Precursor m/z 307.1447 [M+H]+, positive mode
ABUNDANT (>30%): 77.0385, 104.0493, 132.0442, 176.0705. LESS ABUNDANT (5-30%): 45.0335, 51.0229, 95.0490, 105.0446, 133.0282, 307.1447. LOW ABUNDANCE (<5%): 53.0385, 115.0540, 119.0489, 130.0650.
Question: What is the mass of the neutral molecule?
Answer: 306.1368
Question: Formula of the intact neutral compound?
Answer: C19H18N2O2
Question: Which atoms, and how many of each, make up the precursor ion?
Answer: C19H19N2O2+
Question: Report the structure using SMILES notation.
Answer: C(CO)N1C(=O)c2ccccc2C1c1cn(C)c2ccccc12
Question: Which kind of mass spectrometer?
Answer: Orbitrap ID-X, MSn scans merged into one pseudo-MS2
Question: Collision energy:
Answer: merged NCE 15/20/30/40/60
